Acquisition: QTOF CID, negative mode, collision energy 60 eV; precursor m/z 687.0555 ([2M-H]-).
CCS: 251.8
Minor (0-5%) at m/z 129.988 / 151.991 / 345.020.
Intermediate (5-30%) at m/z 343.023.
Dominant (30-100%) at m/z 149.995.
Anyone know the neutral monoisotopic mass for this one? 344.0310
Calculated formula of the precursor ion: C26H21Cl2F4N8O2S2-
Major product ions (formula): 149.995 C3H2F2N3S-
Fragment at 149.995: C3H2F2N3S-
Composition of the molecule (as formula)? C13H11ClF2N4OS
RDBE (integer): 9
Key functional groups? urea; benzene ring; aryl chloride
Annotation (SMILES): O=C(Nc1nnc(C(F)F)s1)NC1CCc2cc(Cl)ccc21
